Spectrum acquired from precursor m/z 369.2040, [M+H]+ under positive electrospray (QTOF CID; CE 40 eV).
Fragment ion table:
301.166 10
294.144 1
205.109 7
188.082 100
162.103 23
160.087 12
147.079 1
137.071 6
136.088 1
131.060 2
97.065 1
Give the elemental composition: C19H24N6O2. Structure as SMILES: CN(C)c1nc2cc(C(=O)NC3CC(Cn4ccnc4)CC3O)ccc2[nH]1.
